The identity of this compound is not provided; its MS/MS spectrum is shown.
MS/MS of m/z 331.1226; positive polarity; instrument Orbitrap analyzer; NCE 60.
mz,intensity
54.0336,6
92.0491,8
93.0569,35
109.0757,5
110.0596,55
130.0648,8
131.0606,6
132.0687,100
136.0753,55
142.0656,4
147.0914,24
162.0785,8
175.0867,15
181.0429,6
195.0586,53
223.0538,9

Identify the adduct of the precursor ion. [M+H]+. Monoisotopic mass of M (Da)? 330.1150. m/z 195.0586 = C9H11N2OS+. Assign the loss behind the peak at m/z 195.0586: C7H8N2O. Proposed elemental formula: C16H18N4O2S. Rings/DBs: 10. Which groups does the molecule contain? amide, thioether, pyridine, pyrimidine. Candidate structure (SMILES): Cc1nc2n(c(=O)c1C)C(CC(=O)NCc1ccccn1)CS2.
